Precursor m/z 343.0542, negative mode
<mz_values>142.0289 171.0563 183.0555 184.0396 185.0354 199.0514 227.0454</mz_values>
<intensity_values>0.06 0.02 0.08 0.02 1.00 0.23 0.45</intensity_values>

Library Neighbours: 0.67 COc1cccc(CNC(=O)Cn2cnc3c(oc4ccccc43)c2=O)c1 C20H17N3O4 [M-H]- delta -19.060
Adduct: [M+HCOO]-
Candidate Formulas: C11H14N4O2S2 (+0.6 ppm), C13H9F3N2O3 (-1.8 ppm), C13H12ClF5 (+4.1 ppm); 60 CHNOPSFCl formulas within 10 ppm
Formula: C13H9F3N2O3
Smiles: O=c1c2oc3ccccc3c2ncn1CC(O)C(F)(F)F
Instrument: Bruker timsTOF Pro 2
Collision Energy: 40 eV
Ccs: 179.2
